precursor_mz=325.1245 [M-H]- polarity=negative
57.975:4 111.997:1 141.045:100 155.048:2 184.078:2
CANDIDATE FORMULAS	C17H24Cl2N2 (+0.4 ppm), C16H18N6S (+1.3 ppm), C15H22F4OS (-3.0 ppm); 27 CHNOPSFCl formulas within 5 ppm
FORMULA	C16H18N6S
PRECURSOR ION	C16H17N6S-
RDBE	11
SMILES	CCN(CC)Cc1nnc2sc(-c3c[nH]c4ccccc34)nn12
INSTRUMENT	Orbitrap ID-X
COLLISION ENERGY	45% (normalized)
